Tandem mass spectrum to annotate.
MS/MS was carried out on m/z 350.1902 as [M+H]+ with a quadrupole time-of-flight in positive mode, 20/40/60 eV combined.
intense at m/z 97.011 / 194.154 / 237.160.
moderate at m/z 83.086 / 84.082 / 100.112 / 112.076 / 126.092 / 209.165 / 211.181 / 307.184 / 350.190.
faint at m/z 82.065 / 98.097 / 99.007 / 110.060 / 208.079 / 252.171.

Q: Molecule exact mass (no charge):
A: 349.1824
Q: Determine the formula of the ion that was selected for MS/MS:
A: C18H28N3O2S+
Q: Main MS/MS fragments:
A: 237.160 C13H21N2O2+; 194.154 C12H20NO+; 97.011 C5H5S+
Q: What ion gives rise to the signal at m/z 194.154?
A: C12H20NO+
Q: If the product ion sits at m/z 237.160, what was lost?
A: C5H7NS
Q: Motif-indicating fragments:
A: 84.082 = tetrahydropyridinium (piperidine type)
Q: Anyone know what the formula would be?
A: C18H27N3O2S
Q: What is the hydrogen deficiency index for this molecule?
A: 7
Q: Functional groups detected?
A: amide; urea; piperidine; thiophene
Q: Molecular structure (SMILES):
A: CC1CCN(C(=O)C2CCN(C(=O)NCc3ccsc3)CC2)CC1
Q: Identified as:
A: 4-(4-methylpiperidine-1-carbonyl)-N-[(thiophen-3-yl)methyl]piperidine-1-carboxamide
